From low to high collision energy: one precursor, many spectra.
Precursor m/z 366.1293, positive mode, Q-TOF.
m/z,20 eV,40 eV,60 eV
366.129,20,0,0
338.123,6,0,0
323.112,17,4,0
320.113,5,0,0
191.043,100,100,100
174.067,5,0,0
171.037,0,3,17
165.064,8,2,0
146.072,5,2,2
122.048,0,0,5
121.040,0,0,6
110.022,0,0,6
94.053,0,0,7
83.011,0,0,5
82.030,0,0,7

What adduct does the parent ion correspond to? [M+H]+. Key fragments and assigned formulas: 191.043 C7H6F3N2O+; 171.037 C7H5F2N2O+. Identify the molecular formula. C15H14F3N7O. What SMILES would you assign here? Cc1nn(CC(F)(F)F)cc1C(=O)Nc1cccc(-n2nnnc2C)c1.
